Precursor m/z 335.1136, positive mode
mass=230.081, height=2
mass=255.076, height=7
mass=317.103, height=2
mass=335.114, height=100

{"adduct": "[M+H]+", "formula": "C18H14N4O3", "smiles": "O=C(Nc1cccc(-c2ccc3c(c2)OCCO3)n1)c1cnccn1", "instrument": "Orbitrap ID-X", "collision_energy": "NCE 20"}
